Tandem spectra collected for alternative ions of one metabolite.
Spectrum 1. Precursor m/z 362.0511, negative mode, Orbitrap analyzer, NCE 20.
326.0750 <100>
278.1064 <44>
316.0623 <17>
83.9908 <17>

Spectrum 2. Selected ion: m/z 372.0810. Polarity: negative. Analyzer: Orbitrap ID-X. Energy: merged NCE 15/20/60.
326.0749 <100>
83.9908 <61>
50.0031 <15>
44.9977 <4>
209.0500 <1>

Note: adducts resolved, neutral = 327.0817 from 362.0511 as [M+Cl]-; 327.0828 from 372.0810 as [M+HCOO]-.
- From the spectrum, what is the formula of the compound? C12H17N5O2S2
- Peak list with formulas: from the [M+HCOO]- precursor, 326.0749 C12H16N5O2S2-; 83.9908 C3H2NS-
- Resolved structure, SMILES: s1nc(CCOC)nc1NC(C)CNC(=O)c1ccsn1
